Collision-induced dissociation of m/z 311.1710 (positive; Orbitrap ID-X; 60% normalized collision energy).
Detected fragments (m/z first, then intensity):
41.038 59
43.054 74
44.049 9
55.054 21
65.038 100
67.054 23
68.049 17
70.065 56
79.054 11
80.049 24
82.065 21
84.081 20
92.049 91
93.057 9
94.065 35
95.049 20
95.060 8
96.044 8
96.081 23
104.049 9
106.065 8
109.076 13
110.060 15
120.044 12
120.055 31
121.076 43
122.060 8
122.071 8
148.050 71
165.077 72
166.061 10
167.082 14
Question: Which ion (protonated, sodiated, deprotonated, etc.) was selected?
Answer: [M+H]+
Question: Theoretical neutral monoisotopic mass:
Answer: 310.1641
Question: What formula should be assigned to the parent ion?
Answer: C14H23N4O4+
Question: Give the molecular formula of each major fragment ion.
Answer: 165.077 C7H9N4O+, 148.050 C7H6N3O+, 120.055 C6H6N3+, 94.065 C6H8N+, 92.049 C6H6N+, 70.065 C4H8N+, 43.054 C3H7+, 41.038 C3H5+
Question: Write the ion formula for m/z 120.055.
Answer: C6H6N3+
Question: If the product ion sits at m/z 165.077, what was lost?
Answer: C7H14O3
Question: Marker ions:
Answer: 70.065 = pyrrolinium (proline/pyrrolidine immonium)
Question: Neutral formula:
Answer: C14H22N4O4
Question: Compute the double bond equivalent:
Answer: 6
Question: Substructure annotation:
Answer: ester; amide; pyrrolidine
Question: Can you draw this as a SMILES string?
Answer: CCCOCC(=O)N1CCCC1c1n[nH]nc1C(=O)OCC
